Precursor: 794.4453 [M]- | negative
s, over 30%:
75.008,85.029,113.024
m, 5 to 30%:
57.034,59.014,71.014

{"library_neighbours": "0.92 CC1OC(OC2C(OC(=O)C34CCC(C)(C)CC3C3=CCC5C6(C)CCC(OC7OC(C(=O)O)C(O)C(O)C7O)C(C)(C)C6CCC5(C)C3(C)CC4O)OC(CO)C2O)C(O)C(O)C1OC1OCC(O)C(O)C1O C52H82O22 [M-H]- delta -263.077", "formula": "C42H66O14", "precursor_ion": "C42H66O14-", "fragments": "113.024 C5H5O3-; 85.029 C4H5O2-; 75.008 C2H3O3-", "np_class": "Terpenoids > Triterpenoids > Oleanane triterpenoids", "smiles": "CC1(C)CCC2(C(=O)OC3OC(CO)C(O)C(O)C3O)CCC3(C)C(=CCC4C5(C)CCC(OC6OC(C(=O)O)C(O)C(O)C6O)C(C)(C)C5CCC43C)C2C1", "name": "Wedelin", "instrument": "Orbitrap ID-X", "collision_energy": "stepped or merged NCE 20/45/60"}
